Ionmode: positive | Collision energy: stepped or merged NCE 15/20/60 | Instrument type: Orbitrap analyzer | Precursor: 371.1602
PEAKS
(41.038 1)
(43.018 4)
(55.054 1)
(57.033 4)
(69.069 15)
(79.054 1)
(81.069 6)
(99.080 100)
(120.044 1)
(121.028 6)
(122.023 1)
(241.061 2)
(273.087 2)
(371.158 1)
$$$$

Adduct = [M+H]+
Candidate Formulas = C20H22N2O5 (+0.1 ppm), C8H22F4N8O2S (+1.8 ppm), C17H29ClF2O2S (-4.2 ppm); 44 CHNOPSFCl formulas within 5 ppm
Formula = C20H22N2O5
Smiles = COC(=O)c1ccc(NC(=O)c2ccnc(OCC3CCOCC3)c2)cc1
